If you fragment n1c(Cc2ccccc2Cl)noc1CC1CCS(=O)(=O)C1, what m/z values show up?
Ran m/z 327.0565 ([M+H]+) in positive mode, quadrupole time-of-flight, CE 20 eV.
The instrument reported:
ProductMz Relative Annotation
125.016 1000 C7H6Cl+
132.069 28 C8H8N2+
133.032 91 C5H9O2S+
161.027 191
167.037 402 C8H8ClN2+
327.057 851 C14H16ClN2O3S+
